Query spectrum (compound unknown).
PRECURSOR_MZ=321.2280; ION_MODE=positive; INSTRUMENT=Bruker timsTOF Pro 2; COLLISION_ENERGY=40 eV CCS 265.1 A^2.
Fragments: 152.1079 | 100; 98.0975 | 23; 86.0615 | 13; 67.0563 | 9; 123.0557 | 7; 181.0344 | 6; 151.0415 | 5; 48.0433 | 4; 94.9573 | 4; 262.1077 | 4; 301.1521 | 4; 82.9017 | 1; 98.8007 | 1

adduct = [M+H]+
formula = C17H28N4O2
smiles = C1CC(N2CCC(OC)C2)C(N(C)C(=O)CCn2cccn2)C1
